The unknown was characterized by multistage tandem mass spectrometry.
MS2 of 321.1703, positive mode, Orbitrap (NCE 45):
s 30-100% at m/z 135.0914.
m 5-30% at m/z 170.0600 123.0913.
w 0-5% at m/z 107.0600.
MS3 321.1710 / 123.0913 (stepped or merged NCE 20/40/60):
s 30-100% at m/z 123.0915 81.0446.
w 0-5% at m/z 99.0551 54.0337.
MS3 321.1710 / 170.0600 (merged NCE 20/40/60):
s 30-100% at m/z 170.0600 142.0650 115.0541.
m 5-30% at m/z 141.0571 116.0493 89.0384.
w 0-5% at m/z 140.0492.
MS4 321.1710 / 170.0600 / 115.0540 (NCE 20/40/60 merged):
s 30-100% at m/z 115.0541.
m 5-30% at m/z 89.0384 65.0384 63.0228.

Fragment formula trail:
C19H21N4O+, minus C12H10N2O gives C7H11N2+
C19H21N4O+, minus C8H13N3 gives C11H8NO+, minus C2HNO gives C9H7+
Adduct	[M+H]+
Formula	C19H20N4O
Smiles	C1CCCc2c(CNC(=O)c3ccc(-n4cccc4)cc3)cnn21
